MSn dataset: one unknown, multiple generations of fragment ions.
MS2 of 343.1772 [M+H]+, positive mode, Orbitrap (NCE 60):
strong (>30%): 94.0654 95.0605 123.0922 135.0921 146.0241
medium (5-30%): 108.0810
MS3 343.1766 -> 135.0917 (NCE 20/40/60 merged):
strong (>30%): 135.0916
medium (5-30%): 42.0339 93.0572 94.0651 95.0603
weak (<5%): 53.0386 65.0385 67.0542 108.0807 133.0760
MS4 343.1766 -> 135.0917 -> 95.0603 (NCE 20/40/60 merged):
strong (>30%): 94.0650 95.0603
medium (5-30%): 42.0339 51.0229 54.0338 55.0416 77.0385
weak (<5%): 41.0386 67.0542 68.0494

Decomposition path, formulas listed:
C18H23N4O3+ -(C10H12N2O3)-> C8H11N2+ -(C3H4)-> C5H7N2+
Which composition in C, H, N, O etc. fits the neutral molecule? C18H22N4O3
2D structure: CCOC(=O)c1ccc(NC(=O)N2CCC(c3cnn(C)c3)C2)cc1
